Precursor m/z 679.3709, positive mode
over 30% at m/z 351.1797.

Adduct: [2M+Na]+
Formula: C18H24N4O2
Fragments: 351.1797 C18H24N4NaO2+
Instrument: Bruker timsTOF Pro 2
Collision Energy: 60 eV
Ccs: 262.4
